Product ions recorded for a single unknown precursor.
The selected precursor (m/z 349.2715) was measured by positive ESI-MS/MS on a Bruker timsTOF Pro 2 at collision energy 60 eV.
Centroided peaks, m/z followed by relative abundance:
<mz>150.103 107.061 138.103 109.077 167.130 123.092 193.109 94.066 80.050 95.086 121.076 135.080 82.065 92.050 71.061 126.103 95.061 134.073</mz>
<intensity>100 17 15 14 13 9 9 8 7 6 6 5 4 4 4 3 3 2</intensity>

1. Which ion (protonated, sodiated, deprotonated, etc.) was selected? [M+H]+
2. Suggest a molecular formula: C18H32N6O
3. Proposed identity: 1-{[2-(dimethylamino)-6-methylpyrimidin-4-yl]methyl}-3-{4-[(dimethylamino)methyl]cyclohexyl}urea
4. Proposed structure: Cc1cc(CNC(=O)NC2CCC(CN(C)C)CC2)nc(N(C)C)n1
